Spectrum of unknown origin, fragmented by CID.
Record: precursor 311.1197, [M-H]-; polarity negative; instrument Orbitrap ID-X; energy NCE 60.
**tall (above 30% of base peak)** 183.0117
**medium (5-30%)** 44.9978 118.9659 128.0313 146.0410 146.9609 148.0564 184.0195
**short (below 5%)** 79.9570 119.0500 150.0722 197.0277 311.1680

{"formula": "C18H17FN2O2", "smiles": "O=C(c1ccc(C2CC2)[nH]c1=O)N1CCCc2cc(F)ccc21"}
